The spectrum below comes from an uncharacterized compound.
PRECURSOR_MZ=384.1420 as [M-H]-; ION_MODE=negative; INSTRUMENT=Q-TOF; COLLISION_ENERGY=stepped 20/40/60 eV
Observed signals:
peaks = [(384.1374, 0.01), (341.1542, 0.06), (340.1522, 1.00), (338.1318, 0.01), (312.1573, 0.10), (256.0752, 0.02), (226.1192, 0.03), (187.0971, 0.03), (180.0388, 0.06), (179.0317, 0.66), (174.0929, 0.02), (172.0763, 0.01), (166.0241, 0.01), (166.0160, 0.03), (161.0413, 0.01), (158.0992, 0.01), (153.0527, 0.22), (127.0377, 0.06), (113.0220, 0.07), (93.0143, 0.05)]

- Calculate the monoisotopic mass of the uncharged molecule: 385.1489
- Precursor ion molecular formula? C22H20F2NO3-
- What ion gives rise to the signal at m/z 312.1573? C20H20F2N-
- Neutral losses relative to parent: CO2 (carbon dioxide) to 340.1522
- Write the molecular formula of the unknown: C22H21F2NO3
- Groups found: carboxylic acid; amide; benzene ring; piperidine; aryl fluoride
- Putative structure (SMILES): N1(C(=O)C2CC2c2ccc(F)c(F)c2)CCC(C(=O)O)(c2ccccc2)CC1
